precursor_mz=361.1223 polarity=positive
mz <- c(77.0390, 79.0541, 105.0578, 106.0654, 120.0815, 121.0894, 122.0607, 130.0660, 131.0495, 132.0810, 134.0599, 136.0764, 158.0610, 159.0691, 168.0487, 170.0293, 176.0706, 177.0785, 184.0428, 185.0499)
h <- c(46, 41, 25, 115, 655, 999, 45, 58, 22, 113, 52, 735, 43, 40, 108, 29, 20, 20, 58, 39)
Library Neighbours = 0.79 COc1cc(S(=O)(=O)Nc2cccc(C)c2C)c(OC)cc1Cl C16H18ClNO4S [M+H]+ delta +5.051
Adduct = [M+H]+
Candidate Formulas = C18H20N2O4S (+1.8 ppm), C12H21N6O3PS (+4.7 ppm), C9H19F2N6O5P (+7.7 ppm), C21H22ClFS (+9.8 ppm); 107 CHNOPSFCl formulas within 10 ppm
Formula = C18H20N2O4S
Fragments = 136.0764 C8H10NO+, 132.0810 C9H10N+, 121.0894 C8H11N+, 120.0815 C8H10N+, 106.0654 C7H8N+
Smiles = CN(C)c1ccc(S(=O)(=O)Nc2ccc(C3CC3C(=O)O)cc2)cc1
Instrument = Bruker timsTOF Pro 2
Collision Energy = 40 eV
Ccs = 175.0
